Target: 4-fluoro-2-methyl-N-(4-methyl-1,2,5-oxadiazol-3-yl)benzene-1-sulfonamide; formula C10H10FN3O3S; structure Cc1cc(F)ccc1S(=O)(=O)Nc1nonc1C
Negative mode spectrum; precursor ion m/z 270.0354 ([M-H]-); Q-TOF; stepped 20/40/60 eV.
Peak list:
| m/z | rel. int. | ion |
|---|---|---|
| 89.040 | 4 | C7H5- |
| 109.047 | 51 | C7H6F- |
| 173.008 | 100 | C7H6FO2S- |
| 189.003 | 9 |  |
| 213.015 | 5 |  |
| 229.010 | 7 |  |
| 270.036 | 5 | C10H9FN3O3S- |
Collision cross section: 152.0
